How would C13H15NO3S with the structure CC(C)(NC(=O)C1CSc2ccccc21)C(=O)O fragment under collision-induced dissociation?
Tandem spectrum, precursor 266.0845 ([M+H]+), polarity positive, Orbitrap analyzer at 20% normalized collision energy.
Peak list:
abundant (above 30% of base peak) | 58.0649 [C3H8N+], 104.0703 [C4H10NO2+], 135.0260 [C8H7S+], 220.0790 [C12H14NOS+]
less abundant (5-30%) | 266.0844 [C13H16NO3S+]
low abundance (below 5%) | 248.0736 [C13H14NO2S+]
